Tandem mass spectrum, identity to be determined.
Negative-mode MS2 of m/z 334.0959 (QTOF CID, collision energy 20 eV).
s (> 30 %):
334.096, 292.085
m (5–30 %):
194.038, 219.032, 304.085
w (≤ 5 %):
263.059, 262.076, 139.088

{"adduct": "[M-H]-", "neutral_losses": "CH2O (formaldehyde) to 304.085; C2H2O (ketene) to 292.085", "formula": "C16H18ClN3O3", "groups": "amide; lactam; benzene ring; aryl chloride", "smiles": "CC(=O)N1CC(NC(=O)C2CCN(c3cccc(Cl)c3)C2=O)C1"}
